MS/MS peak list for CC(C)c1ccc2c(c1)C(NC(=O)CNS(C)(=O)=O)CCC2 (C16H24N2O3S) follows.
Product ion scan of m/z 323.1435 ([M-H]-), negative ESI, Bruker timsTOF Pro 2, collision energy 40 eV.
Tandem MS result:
63.9632 37
73.0415 83
78.9865 100
93.9976 16
151.0180 8
245.1666 61
Ion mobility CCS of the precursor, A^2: 178.6
